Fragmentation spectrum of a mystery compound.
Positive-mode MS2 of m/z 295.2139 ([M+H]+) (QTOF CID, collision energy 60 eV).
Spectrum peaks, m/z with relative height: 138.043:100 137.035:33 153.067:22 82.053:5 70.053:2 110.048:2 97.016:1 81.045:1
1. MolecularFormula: C15H26N4O2
2. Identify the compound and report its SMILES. COc1c(C(=O)N2CCN(C(C)(C)C)CC2)c(C)nn1C
